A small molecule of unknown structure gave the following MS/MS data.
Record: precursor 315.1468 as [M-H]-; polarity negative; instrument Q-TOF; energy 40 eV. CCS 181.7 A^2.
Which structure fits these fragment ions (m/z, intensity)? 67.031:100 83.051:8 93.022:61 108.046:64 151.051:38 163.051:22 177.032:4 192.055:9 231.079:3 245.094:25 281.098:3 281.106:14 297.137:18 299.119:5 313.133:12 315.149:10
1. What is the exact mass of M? 316.1535
2. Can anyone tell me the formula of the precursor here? C16H19N4O3-
3. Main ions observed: 151.051 C7H7N2O2-; 108.046 C6H6NO-; 67.031 C3H3N2-
4. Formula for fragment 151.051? C7H7N2O2-
5. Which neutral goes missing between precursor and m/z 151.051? C9H12N2O
6. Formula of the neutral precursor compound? C16H20N4O3
7. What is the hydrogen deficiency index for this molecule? 9
8. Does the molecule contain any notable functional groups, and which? amide; alcohol; methoxy; pyridine; imidazole
9. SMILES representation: COc1cncc(C(=O)NC2CC(Cn3ccnc3)CC2O)c1
